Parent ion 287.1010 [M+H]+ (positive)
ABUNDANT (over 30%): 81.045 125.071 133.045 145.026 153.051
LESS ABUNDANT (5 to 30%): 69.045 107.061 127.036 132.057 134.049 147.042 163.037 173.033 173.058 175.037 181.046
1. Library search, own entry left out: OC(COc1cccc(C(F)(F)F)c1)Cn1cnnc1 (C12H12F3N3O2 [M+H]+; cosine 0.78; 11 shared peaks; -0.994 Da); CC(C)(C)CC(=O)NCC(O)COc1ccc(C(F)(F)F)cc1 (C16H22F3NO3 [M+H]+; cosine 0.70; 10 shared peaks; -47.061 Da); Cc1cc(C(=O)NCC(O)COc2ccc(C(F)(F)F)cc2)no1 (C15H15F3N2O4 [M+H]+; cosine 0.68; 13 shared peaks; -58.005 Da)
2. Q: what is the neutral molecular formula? C13H13F3N2O2
3. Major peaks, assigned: 153.051 C9H7F2+, 145.026 C7H4F3+, 125.071 C6H9N2O+, 81.045 C4H5N2+, 69.045 C3H5N2+
4. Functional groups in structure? alcohol; benzene ring; pyrazole; trifluoromethyl
5. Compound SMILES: OC(COc1cccc(C(F)(F)F)c1)Cn1cccn1
6. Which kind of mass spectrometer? Bruker timsTOF Pro 2
7. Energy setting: 40 eV
8. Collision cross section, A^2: 164.1
